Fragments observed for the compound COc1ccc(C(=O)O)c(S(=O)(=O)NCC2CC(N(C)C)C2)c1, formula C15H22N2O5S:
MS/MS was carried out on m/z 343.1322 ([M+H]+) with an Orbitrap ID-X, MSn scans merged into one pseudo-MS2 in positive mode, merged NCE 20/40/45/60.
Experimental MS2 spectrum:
strong (>30%): 67.054 [C5H7+] 95.049 [C6H7O+] 112.112 [C7H14N+] 151.039 [C8H7O3+] 214.017 [C8H8NO4S+] 215.001 [C8H7O5S+] 226.017 [C9H8NO4S+] 343.132 [C15H23N2O5S+]
medium (5-30%): 52.031 [C4H4+] 56.049 [C3H6N+] 63.023 [C5H3+] 65.039 [C5H5+] 71.073 [C4H9N+] 77.038 [C6H5+] 106.041 [C7H6O+] 108.020 [C6H4O2+] 117.021 134.036 [C8H6O2+] 150.055 325.121 [C15H21N2O4S+]
